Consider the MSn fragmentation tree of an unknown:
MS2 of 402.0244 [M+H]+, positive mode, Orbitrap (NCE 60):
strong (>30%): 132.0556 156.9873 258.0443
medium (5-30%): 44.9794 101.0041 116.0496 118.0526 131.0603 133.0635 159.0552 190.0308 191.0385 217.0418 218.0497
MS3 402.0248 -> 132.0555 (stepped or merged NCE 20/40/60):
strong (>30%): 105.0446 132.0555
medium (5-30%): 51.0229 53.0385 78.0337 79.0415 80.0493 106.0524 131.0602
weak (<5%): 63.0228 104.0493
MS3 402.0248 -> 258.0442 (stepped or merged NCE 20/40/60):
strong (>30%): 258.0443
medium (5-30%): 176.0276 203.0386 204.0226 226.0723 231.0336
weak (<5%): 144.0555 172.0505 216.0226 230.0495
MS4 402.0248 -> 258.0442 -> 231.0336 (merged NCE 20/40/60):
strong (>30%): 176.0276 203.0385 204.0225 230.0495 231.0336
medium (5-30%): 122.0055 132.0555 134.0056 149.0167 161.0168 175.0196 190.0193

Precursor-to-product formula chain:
C17H13ClN5OS2+ -(C6H5ClS)-> C11H8N5OS+ -(CHN)-> C10H7N4OS+
Composition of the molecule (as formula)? C17H12ClN5OS2. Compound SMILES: O=C(CSc1ccc(Cl)cc1)Nc1ccc(-c2nn3cnnc3s2)cc1.
